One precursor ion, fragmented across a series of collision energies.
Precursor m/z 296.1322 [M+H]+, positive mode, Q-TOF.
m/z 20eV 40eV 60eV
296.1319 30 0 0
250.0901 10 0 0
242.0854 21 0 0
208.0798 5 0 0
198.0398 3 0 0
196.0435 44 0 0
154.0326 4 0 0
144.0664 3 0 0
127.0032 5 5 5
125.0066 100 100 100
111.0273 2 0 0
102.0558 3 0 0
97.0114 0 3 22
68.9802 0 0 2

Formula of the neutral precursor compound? C15H21NO3S
Connectivity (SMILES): CCOC(=O)CCN(CC1CC1)C(=O)c1ccc(C)s1
